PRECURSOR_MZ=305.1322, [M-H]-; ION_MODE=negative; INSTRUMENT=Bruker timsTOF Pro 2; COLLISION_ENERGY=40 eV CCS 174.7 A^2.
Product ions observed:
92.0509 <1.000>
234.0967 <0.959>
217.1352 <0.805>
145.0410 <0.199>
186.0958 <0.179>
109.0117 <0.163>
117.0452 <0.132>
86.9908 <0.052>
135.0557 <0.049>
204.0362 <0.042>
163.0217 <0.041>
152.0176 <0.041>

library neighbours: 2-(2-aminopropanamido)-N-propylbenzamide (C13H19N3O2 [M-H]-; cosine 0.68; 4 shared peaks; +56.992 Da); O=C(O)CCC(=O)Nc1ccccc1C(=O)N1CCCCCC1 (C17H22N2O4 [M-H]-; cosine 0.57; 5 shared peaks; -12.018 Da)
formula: C16H22N2O2S
smiles: CC(Sc1ccccc1C(=O)NCCC1(C)CC1)C(N)=O
